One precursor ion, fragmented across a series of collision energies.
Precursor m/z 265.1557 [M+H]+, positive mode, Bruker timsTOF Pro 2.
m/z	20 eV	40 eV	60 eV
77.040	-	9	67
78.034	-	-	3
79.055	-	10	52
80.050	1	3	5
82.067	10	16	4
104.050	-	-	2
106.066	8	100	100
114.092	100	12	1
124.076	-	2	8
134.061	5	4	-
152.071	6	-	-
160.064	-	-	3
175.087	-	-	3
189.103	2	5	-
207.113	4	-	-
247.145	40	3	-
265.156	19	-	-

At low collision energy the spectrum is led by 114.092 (C6H12NO+); at high energy, 106.066 (C7H8N+) takes over.
FRAGMENTS: 247.145 C14H19N2O2+; 114.092 C6H12NO+; 106.066 C7H8N+; 82.067 C5H8N+; 79.055 C6H7+; 77.040 C6H5+
FORMULA: C14H20N2O3
SMILES: CCc1ccnc(C(=O)N2CC(OC)CC2CO)c1
NAME: [(2S,4R)-1-(4-ethylpyridine-2-carbonyl)-4-methoxypyrrolidin-2-yl]methanol
